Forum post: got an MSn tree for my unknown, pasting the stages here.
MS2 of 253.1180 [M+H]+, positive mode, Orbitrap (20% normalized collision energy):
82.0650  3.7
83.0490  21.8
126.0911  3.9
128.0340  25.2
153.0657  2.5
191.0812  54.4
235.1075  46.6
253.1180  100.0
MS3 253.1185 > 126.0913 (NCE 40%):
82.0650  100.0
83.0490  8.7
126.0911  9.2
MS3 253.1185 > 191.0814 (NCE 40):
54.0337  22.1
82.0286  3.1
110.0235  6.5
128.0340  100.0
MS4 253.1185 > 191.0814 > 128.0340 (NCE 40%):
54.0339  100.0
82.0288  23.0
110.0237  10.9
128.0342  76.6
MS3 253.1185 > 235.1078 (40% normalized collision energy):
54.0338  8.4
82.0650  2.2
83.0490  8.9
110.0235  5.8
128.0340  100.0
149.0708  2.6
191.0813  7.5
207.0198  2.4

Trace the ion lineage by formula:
C12H17N2O4+ -(C5H5NO3)-> C7H12NO+
C12H17N2O4+ -(C2H6O2)-> C10H11N2O2+
C12H17N2O4+ -(H2O)-> C12H15N2O3+
formula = C12H16N2O4
smiles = C(=O)(O)CC1CCN(C(=O)c2coc(C)n2)CC1
